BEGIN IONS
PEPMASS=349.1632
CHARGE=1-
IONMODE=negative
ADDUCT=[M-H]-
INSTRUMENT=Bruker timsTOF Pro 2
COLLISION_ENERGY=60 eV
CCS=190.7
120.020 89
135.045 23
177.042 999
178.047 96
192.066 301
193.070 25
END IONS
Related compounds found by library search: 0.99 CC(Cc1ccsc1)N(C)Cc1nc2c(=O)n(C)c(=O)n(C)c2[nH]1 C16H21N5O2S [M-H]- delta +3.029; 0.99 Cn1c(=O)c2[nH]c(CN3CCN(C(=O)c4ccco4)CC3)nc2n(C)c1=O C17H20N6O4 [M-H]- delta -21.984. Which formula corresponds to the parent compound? C15H22N6O4. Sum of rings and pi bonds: 8. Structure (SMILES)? C1CN(C(=O)OCC)CCN1Cc1nc2c([nH]1)c(=O)n(C)c(=O)n2C. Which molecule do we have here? ethyl 4-[(1,3-dimethyl-2,6-dioxo-2,3,6,7-tetrahydro-1H-purin-8-yl)methyl]piperazine-1-carboxylate.
